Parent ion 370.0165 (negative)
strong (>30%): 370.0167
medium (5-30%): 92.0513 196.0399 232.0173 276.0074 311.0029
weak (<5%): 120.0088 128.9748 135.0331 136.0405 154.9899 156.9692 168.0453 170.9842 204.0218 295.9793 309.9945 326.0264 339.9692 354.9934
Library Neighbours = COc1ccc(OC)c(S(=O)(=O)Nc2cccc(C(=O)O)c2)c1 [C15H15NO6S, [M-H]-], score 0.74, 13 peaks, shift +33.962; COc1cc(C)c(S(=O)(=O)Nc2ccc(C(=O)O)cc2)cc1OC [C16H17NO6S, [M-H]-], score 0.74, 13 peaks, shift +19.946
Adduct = [M-H]-
Candidate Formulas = C15H14ClNO6S (+2.0 ppm), C9H13Cl2FN7O2P (+2.2 ppm), C7H14F4N5O2PS2 (-6.7 ppm), C13H9Cl2F2N7 (-7.2 ppm), C9H12ClF2N7OS2 (+9.8 ppm); 163 CHNOPSFCl formulas within 10 ppm
Formula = C15H14ClNO6S
Fragments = 311.0029 C13H10ClNO4S-, 136.0405 C7H6NO2-, 92.0513 C6H6N-
Groups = carboxylic acid, methoxy, aniline nitrogen, sulfonamide, benzene ring, aryl chloride
Smiles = COc1cc(S(=O)(=O)Nc2ccc(C(=O)O)cc2)c(OC)cc1Cl
Name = 4-(4-chloro-2,5-dimethoxybenzenesulfonamido)benzoic acid
Instrument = Bruker timsTOF Pro 2
Collision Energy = 20/40/60 eV combined
Ccs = 180.6
